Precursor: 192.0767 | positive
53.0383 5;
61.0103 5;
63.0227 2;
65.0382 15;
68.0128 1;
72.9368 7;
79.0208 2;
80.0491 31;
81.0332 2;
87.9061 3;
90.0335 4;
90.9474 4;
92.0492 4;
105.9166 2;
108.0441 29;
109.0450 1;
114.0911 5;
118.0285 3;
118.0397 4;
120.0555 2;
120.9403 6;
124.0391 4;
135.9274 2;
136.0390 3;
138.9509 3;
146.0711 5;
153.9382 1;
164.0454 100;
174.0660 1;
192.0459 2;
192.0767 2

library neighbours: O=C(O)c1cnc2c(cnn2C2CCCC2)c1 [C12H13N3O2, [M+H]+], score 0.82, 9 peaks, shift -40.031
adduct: [M+H]+
candidate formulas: C9H9N3O2 (-0.3 ppm)
formula: C9H9N3O2
precursor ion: C9H10N3O2+
smiles: CCn1nnc2cc(C(=O)O)ccc21
instrument: Orbitrap ID-X
collision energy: NCE 45
